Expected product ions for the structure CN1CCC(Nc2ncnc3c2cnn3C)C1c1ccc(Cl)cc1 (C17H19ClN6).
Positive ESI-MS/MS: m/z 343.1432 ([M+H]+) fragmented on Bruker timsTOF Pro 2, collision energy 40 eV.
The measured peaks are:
(115.055 18) C9H7+
(116.062 20) C9H8+
(150.078 25) C6H8N5+
(151.031 20) C9H8Cl+
(159.105 33) C11H13N+
(192.058 14) C11H11ClN+
(194.074 100) C11H13ClN+
(259.074 15)
(300.101 53) C15H15ClN5+
(312.101 26) C16H15ClN5+
Collision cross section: 182.4
